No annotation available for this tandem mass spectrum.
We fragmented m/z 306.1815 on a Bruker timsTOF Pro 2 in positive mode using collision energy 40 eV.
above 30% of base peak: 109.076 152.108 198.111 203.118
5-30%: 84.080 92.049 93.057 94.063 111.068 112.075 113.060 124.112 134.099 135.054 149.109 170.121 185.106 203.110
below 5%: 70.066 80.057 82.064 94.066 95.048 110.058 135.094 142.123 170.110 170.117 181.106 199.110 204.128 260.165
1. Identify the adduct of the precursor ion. [M+H]+
2. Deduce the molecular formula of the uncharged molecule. C16H23N3O3
3. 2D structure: CCC(C(=O)O)N1CCC(C(=O)Nc2ccc(C)cn2)CC1
4. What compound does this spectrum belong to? 2-{4-[(5-methylpyridin-2-yl)carbamoyl]piperidin-1-yl}butanoic acid
